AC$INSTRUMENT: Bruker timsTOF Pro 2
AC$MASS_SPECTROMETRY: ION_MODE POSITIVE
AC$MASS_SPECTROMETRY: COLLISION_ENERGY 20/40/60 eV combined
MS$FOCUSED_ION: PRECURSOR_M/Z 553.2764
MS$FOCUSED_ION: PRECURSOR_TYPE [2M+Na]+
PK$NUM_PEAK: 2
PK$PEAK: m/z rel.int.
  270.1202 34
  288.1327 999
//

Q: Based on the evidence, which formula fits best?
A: C13H19N3O3
Q: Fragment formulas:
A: 288.1327 C13H19N3NaO3+
